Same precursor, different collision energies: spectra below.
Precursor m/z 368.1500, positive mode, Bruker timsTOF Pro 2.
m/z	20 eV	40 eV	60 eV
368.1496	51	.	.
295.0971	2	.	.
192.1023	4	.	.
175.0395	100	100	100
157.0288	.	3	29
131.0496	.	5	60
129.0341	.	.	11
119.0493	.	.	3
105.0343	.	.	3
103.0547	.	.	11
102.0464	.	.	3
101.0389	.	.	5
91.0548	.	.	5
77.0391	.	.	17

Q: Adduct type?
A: [M+H]+
Q: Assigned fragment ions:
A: 175.0395 C10H7O3+, 157.0288 C10H5O2+, 131.0496 C9H7O+, 129.0341 C9H5O+, 103.0547 C8H7+, 77.0391 C6H5+
Q: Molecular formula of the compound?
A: C21H21NO5
Q: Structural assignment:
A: COc1cccc(C2CN(Cc3ccc4oc(C(=O)O)cc4c3)CCO2)c1
